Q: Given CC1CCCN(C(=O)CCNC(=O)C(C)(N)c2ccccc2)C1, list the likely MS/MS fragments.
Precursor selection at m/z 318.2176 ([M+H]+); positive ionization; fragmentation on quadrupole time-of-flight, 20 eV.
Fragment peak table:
strong (>30%): 100.1123 [C6H14N+] 202.0871 [C12H12NO2+] 301.1917 [C18H25N2O2+]
medium (5-30%): 154.1232 [C9H16NO+] 160.0764 [C10H10NO+] 171.1499 [C9H19N2O+] 273.1969 [C17H25N2O+] 318.2174 [C18H28N3O2+]
weak (<5%): 103.0538 [C8H7+] 120.0810 [C8H10N+] 131.0495 [C9H7O+]
